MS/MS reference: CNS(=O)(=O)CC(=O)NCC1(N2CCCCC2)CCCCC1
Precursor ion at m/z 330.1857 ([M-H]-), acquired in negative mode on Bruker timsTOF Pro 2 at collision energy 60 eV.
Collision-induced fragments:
[63.9637,11]; [78.9864,30]; [92.9896,100]; [108.0128,37]
